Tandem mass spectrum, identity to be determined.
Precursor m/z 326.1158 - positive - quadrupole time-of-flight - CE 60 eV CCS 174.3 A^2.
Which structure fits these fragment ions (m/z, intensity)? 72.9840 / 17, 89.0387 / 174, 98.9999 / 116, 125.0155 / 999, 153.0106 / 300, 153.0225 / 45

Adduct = [M+H]+
Formula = C16H20ClNO4
Smiles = N(CC1(CC(=O)O)CCOCC1)C(=O)c1ccc(Cl)c(C)c1
